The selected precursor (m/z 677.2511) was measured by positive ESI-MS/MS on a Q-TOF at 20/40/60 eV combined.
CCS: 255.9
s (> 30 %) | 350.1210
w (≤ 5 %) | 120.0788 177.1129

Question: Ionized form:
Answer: [2M+Na]+
Question: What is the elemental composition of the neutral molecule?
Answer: C16H22FNO3S
Question: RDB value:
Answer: 6
Question: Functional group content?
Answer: amide, sulfone, benzene ring, piperidine, aryl fluoride
Question: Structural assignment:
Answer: C(=O)(C(C)S(=O)(=O)Cc1cccc(F)c1)N1CCC(C)CC1
